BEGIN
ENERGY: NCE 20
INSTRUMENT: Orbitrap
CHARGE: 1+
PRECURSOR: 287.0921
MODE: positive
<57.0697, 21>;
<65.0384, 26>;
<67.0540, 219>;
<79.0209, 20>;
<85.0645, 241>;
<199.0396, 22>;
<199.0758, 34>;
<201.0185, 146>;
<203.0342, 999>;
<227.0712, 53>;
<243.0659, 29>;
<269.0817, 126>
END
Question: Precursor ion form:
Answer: [M+H]+
Question: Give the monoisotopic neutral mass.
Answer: 286.0841
Question: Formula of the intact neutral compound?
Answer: C16H14O5
Question: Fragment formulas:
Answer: 269.0817 C16H13O4+, 227.0712 C14H11O3+, 203.0342 C11H7O4+, 201.0185 C11H5O4+, 85.0645 C5H9O+, 67.0540 C5H7+
Question: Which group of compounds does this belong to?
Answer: Phenylpropanoids and polyketides > Coumarins and derivatives > Furanocoumarins
Question: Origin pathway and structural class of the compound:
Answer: Shikimates and Phenylpropanoids / Coumarins / Furocoumarins
Question: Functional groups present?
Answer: benzene ring; furan; epoxide
Question: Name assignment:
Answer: Heraclenin
Question: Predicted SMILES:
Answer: CC1(C)OC1COc1c2occc2cc2ccc(=O)oc12
Question: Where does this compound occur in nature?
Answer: Prangos uloptera, Ammi majus, Stauranthus perforatus, Phebalium filifolium and others
